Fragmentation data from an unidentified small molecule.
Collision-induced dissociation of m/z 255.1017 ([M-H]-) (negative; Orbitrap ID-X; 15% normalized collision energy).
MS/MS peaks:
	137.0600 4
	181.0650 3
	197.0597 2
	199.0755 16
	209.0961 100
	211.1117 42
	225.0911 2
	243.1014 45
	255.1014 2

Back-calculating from [M-H]-, 255.1017 + 1.0073 yields a neutral mass of 256.1090 Da.
Tolerance 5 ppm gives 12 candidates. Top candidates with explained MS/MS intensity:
C6H14F2N6O3 -2.2 ppm, 100%
C14H18F2S -2.9 ppm, 21%
C16H16O3 -3.8 ppm, 100%
C7H18FN4O3P -4.2 ppm, 100%
C8H18ClFN4O2 -4.9 ppm, 97%
Tied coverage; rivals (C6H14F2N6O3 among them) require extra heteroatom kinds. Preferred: C16H16O3, -3.8 ppm, RDBE 9.
Identify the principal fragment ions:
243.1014 C15H15O3-, loss of C
211.1117 C15H15O-, loss of carbon dioxide (CO2)
209.0961 C15H13O-, loss of formic acid (or H2O + CO) (CH2O2)
181.0650 C13H9O-, loss of C3H6O2
137.0600 C8H9O2-, loss of C8H6O
The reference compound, CC(C(=O)O)c1cccc(C(O)c2ccccc2)c1, has the formula C16H16O3.
